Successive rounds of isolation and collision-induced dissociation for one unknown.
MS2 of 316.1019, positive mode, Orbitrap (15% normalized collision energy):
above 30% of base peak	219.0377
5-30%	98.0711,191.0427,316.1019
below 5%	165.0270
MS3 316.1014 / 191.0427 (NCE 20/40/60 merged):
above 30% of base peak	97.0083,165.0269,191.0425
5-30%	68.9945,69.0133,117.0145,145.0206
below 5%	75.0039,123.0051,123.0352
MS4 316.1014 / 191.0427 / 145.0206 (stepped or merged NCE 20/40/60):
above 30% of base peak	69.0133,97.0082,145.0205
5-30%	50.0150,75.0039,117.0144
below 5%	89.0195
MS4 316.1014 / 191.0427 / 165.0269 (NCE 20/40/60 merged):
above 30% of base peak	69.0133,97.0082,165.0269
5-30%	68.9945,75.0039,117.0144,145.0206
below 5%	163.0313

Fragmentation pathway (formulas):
C12H13F3N5O2+, minus C5H7N3O gives C7H6F3N2O+, minus C2H3F gives C5H3F2N2O+
C12H13F3N5O2+, minus C5H7N3O gives C7H6F3N2O+, minus C2H2 gives C5H4F3N2O+
ADDUCT: [M+H]+
FORMULA: C12H12F3N5O2
SMILES: CC(C(=O)Nc1cnn(C)c1)n1nc(C(F)(F)F)ccc1=O
